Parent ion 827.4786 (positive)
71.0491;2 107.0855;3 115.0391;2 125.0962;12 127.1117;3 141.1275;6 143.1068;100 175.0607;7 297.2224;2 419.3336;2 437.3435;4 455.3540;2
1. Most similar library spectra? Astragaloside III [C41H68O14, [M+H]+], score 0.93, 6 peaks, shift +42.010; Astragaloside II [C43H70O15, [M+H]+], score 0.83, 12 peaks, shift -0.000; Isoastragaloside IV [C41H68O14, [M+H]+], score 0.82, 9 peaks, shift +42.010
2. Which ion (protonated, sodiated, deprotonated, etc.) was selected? [M+H]+
3. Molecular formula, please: C43H70O15
4. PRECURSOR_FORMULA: C43H71O15+
5. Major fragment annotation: 437.3435 C30H45O2+, 175.0607 C7H11O5+, 143.1068 C8H15O2+, 141.1275 C9H17O+, 125.0962 C8H13O+
6. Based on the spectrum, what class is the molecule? Steroids and steroid derivatives / Steroidal glycosides
7. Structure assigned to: Isoastragaloside II
8. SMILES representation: CC(=O)OC1C(O)COC(OC2CCC34CC35CCC3(C)C(C6(C)CCC(C(C)(C)O)O6)C(O)CC3(C)C5CC(OC3OC(CO)C(O)C(O)C3O)C4C2(C)C)C1O
9. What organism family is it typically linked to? Fabaceae
10. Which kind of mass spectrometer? Orbitrap ID-X
11. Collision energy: 15% (normalized)
